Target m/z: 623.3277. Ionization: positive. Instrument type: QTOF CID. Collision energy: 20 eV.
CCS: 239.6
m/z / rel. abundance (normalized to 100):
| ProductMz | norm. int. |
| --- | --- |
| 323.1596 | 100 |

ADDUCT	[2M+Na]+
FORMULA	C15H20N6O
